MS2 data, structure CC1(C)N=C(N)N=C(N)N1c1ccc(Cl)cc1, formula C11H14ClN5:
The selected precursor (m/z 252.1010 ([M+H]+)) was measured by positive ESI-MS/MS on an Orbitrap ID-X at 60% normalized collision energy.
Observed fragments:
58.0652,1.00;153.0215,0.61;178.0170,0.29;193.0530,0.14;195.0434,0.13;128.0262,0.09;83.0604,0.08;43.0292,0.08;170.0483,0.08;100.0870,0.07;126.0106,0.04;60.0557,0.04
